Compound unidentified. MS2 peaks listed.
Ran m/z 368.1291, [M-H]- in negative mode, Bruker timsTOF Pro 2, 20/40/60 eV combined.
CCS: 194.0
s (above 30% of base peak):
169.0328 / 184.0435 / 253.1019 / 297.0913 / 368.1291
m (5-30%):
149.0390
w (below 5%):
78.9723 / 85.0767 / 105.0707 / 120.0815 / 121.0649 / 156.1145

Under [M-H]-, neutral M equals 368.1291 + 1.0073 = 369.1364 Da.
Mass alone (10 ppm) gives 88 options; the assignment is C16H23N3O5S, error +1.4 ppm, RDBE 7.
Interpreting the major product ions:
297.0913 C13H17N2O4S-, loss of C3H5NO
253.1019 C12H17N2O2S-, loss of C4H5NO3
184.0435 C8H10NO2S-, loss of C8H12N2O3
169.0328 C8H9O2S-, loss of C8H13N3O3
149.0390 C4H9N2O2S-, loss of C12H13NO3
The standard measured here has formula C16H23N3O5S and structure CCNC(=O)N1CCN(S(=O)(=O)c2cc(C(=O)O)cc(C)c2C)CC1.
